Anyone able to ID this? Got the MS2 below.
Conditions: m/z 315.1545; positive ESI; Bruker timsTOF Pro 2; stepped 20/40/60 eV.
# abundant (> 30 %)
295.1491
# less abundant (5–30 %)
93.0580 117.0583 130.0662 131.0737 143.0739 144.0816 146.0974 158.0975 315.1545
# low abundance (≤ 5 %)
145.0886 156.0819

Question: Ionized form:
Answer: [M+H]+
Question: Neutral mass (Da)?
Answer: 314.1464
Question: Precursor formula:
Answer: C15H24FN2O2S+
Question: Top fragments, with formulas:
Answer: 295.1491 C15H23N2O2S+; 145.0886 C10H11N+
Question: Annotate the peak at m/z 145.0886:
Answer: C10H11N+
Question: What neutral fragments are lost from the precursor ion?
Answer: FH (hydrogen fluoride) to 295.1491
Question: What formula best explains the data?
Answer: C15H23FN2O2S
Question: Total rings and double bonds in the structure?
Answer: 5
Question: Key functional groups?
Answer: sulfonamide; pyridine; piperidine
Question: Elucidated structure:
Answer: CC(C)CS(=O)(=O)N1CCC(F)(Cc2ccccn2)CC1
